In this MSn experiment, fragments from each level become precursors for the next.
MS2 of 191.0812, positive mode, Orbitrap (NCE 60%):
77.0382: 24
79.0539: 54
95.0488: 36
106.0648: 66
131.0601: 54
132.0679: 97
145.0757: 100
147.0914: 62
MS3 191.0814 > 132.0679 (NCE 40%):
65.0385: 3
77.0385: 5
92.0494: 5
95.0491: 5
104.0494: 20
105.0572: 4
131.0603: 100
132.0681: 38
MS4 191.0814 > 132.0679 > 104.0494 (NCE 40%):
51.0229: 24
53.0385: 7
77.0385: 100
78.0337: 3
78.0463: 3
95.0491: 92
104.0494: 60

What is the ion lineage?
C10H11N2O2+ -(C2H3O2)-> C8H8N2+ -(CH2N)-> C7H6N+
1. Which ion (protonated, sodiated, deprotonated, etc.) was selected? [M+H]+
2. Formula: C10H10N2O2
3. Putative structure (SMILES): Cc1nc2cc(C(=O)O)ccc2n1C
